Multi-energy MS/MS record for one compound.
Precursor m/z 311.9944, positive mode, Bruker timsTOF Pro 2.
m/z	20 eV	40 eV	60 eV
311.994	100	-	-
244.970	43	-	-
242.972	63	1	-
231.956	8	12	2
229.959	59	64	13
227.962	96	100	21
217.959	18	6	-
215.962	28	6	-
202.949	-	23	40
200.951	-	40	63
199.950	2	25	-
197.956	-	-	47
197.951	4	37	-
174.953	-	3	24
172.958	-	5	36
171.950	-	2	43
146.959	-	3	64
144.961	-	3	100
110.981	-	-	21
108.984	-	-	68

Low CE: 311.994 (C12H8Cl2N3O3+) most intense. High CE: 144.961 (C6H3Cl2+) most intense.
Q: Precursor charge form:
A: [M+H]+
Q: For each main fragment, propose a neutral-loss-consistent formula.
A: 227.962 C9H4Cl2NO2+, 215.962 C8H4Cl2NO2+, 200.951 C8H3Cl2O2+, 197.951 C8H2Cl2NO+, 172.958 C7H3Cl2O+, 171.950 C7H2Cl2O+, 144.961 C6H3Cl2+, 108.984 C6H2Cl+
Q: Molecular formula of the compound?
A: C12H7Cl2N3O3
Q: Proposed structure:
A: c1(CN2C(=O)c3cc(Cl)c(Cl)cc3C2=O)nc(C)no1
